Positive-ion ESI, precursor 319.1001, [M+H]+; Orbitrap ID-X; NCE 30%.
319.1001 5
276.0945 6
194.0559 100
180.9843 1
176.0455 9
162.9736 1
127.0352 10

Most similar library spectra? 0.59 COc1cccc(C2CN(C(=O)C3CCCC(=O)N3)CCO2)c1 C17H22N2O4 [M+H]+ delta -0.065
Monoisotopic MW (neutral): 318.0928
Formulas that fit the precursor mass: C15H12F2N4O2 (0.0 ppm), C7H14ClF3N8O (-0.9 ppm), C19H20Cl2 (-4.3 ppm); 35 CHNOPSFCl formulas within 5 ppm
Molecular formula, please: C15H12F2N4O2
What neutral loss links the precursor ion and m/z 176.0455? C7H7F2N
Groups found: amide; methoxy; benzene ring; imidazole; aryl fluoride
Deduced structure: COc1ccc2nc(C(=O)NCc3cc(F)ccc3F)cn2n1
So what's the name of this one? N-[(2,5-DIFLUOROPHENYL)METHYL]-6-METHOXYIMIDAZO[1,2-B]PYRIDAZINE-2-CARBOXAMIDE
